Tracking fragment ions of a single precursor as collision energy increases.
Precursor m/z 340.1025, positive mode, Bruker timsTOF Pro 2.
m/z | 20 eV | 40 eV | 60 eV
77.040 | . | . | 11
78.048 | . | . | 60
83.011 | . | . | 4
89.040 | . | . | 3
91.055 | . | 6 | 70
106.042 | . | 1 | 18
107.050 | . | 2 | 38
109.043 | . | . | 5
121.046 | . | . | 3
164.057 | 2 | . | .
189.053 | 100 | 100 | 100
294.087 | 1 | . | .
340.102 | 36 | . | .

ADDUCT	[M+H]+
FRAGMENTS	189.053 C9H8F3O+; 107.050 C7H7O+
FORMULA	C14H12F3N5O2
SMILES	Cn1ncc2c(=O)n(Cc3cccc(OCC(F)(F)F)c3)nnc21
NAME	7-methyl-3-{[3-(2,2,2-trifluoroethoxy)phenyl]methyl}-3H,4H,7H-pyrazolo[3,4-d][1,2,3]triazin-4-one
